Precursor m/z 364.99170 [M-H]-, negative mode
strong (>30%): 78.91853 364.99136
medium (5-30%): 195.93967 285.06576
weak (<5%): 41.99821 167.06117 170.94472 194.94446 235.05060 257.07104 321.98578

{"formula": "C18H11BrN2O2", "fragments": "285.06576 C18H9N2O2-; 170.94472 C6H4BrO-; 78.91853 Br-", "class": "Phenylpyridines", "groups": "phenol; nitrile; benzene ring; pyridine; aryl bromide", "name": "TCS PIM-1 1", "smiles": "N#Cc1c(-c2ccccc2)cc(-c2cc(Br)ccc2O)[nH]c1=O", "instrument": "Orbitrap ID-X", "collision_energy": "merged NCE 20/60"}
